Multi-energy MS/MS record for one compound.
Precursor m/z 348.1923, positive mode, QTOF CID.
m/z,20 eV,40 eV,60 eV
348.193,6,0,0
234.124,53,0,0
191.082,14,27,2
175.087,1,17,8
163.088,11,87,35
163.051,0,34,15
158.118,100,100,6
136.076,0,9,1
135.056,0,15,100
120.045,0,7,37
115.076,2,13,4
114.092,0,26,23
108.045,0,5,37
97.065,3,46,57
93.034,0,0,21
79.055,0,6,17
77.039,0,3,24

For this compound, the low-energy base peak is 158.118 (C8H16NO2+) and the high-energy base peak is 135.056 (C7H7N2O+).
{"adduct": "[M+H]+", "formula": "C18H25N3O4", "name": "[4-({[3-(4-ethoxyphenyl)-1,2,4-oxadiazol-5-yl]methyl}(methyl)amino)oxan-4-yl]methanol", "smiles": "CCOc1ccc(-c2noc(CN(C)C3(CO)CCOCC3)n2)cc1"}
